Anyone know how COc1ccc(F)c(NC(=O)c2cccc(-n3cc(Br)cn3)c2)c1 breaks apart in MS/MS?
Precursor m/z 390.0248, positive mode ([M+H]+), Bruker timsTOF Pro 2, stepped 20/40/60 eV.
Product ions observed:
90.034; 3 = C6H4N+
113.040; 4 = C6H6FO+
114.034; 2
114.047; 2
115.042; 14
117.045; 2
140.051; 3 = C7H7FNO+
142.053; 56 = C9H6N2+
144.069; 3 = C9H8N2+
171.056; 5 = C10H7N2O+
193.960; 19
220.971; 73 = C9H6BrN2+
248.966; 99 = C10H6BrN2O+
390.025; 100 = C17H14BrFN3O2+
